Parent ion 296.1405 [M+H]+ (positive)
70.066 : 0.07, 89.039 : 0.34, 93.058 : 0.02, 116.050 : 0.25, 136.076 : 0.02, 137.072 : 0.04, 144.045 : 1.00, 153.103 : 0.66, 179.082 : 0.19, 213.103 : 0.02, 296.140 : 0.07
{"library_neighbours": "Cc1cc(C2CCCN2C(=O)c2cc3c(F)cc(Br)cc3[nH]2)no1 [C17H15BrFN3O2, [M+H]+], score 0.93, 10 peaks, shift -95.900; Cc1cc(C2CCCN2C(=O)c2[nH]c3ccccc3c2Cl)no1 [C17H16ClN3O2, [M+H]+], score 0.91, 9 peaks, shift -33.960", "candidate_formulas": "C14H18FN3O3 (0.0 ppm), C17H17N3O2 (+3.9 ppm), C13H23ClFNO3 (-6.2 ppm), C10H14FN9O (+9.1 ppm); 23 CHNOPSFCl formulas within 10 ppm", "formula": "C17H17N3O2", "fragments": "179.082 C9H11N2O2+, 153.103 C8H13N2O+, 144.045 C9H6NO+, 137.072 C7H9N2O+, 116.050 C8H6N+, 70.066 C4H8N+", "diagnostic_ions": "70.066 = pyrrolinium (proline/pyrrolidine immonium)", "smiles": "Cc1cc(C2CCCN2C(=O)c2cc3ccccc3[nH]2)no1", "name": "2-[2-(5-methyl-1,2-oxazol-3-yl)pyrrolidine-1-carbonyl]-1H-indole", "instrument": "Bruker timsTOF Pro 2", "collision_energy": "stepped 20/40/60 eV"}
